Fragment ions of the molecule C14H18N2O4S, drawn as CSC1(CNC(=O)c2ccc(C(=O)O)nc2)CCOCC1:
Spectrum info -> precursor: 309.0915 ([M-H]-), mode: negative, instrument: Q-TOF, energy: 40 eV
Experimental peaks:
s > 30 %: 78.036 [C5H4N-] 187.087 [C11H11N2O-] 217.099 [C12H13N2O2-]
m 5–30 %: 108.045 [C6H6NO-] 121.041 [C6H5N2O-] 265.101 [C13H17N2O2S-]
w ≤ 5 %: 108.047 145.076 260.047
